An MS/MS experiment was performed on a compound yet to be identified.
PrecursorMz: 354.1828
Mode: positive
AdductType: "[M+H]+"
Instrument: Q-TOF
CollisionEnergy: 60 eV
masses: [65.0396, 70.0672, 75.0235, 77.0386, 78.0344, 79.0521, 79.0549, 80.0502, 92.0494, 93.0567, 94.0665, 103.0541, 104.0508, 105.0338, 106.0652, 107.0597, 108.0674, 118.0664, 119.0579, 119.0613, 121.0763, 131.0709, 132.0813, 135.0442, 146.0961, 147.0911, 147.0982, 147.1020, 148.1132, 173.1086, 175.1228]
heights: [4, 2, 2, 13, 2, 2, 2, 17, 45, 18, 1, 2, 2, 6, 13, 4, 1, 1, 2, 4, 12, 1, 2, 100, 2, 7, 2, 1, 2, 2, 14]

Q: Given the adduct [M+H]+, what is the neutral mass? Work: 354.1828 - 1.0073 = 353.1755 Da.
Mass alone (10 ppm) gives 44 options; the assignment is C20H23N3O3, error +4.5 ppm, RDBE 11.
My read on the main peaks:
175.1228 C11H15N2+, loss of C9H9NO3
135.0442 C8H7O2+, loss of C12H17N3O; methylenedioxybenzyl or methoxybenzoyl
121.0763 C7H9N2+, loss of C13H15NO3
106.0652 C7H8N+, loss of C13H16N2O3
92.0494 C6H6N+, loss of C14H18N2O3
80.0502 C5H6N+, loss of C15H18N2O3
77.0386 C6H5+, loss of C14H19N3O3; phenyl
Suggested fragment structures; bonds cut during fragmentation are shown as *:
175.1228 *C1CCN(Cc2ccncc2)CC1
135.0442 *Cc1ccc2c(c1)OCO2
92.0494 *Cc1ccncc1
80.0502 *c1ccncc1
Match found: C20H23N3O3 / O=C(Cc1ccc2c(c1)OCO2)NC1CCN(Cc2ccncc2)CC1
